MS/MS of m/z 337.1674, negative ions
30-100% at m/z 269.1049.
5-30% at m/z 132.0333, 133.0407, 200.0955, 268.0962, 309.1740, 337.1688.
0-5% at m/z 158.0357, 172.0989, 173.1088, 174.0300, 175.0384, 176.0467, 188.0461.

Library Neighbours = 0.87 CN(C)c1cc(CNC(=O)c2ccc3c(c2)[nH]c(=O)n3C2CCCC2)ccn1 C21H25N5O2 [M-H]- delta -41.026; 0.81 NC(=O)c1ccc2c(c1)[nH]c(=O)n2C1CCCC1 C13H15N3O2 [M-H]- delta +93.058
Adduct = [M-H]-
Neutral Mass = 338.1743
Candidate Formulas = C19H22N4O2 (+1.2 ppm), C14H23ClN8 (+3.7 ppm), C12H27N4O5P (+8.2 ppm), C16H32ClO3P (-9.1 ppm), C14H20F2N8 (-9.5 ppm); 39 CHNOPSFCl formulas within 10 ppm
Formula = C19H22N4O2
Neutral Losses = CO (carbon monoxide) to 309.1740
Smiles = c12ccc(C(=O)NCc3cccn3C)cc1[nH]c(=O)n2C1CCCC1
Instrument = Bruker timsTOF Pro 2
Collision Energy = 40 eV
Ccs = 193.8
